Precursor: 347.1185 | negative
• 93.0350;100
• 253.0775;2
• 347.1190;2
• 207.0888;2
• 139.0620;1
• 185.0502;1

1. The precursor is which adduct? [M-H]-
2. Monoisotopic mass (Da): 348.1256
3. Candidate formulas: C16H20N4O3S (+0.5 ppm), C12H23ClF2N2O5 (-1.7 ppm), C12H24F3N2O2PS (+2.7 ppm), C15H22ClF5O (-6.2 ppm); 86 CHNOPSFCl formulas within 10 ppm
4. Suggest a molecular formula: C16H20N4O3S
5. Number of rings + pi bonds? 9
6. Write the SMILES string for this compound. CSc1nn(C)c(NC(=O)CCCOc2ccccc2)c1C(N)=O
7. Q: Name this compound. 1-methyl-3-(methylsulfanyl)-5-(4-phenoxybutanamido)-1H-pyrazole-4-carboxamide
8. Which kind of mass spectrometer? Bruker timsTOF Pro 2
9. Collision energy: 20/40/60 eV combined
10. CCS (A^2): 188.2
